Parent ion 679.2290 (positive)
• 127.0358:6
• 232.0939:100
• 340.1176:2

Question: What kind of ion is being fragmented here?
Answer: [2M+H]+
Question: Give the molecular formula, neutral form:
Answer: C17H19F2NO2S
Question: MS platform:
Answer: Bruker timsTOF Pro 2
Question: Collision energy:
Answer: 40 eV
Question: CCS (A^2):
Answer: 242.1
